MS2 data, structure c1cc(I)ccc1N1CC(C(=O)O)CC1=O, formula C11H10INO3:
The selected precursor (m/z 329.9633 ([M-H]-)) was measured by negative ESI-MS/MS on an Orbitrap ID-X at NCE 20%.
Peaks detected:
99.009 / 1.000; 126.905 / 0.044; 285.973 / 0.427; 299.953 / 0.110; 329.963 / 0.561
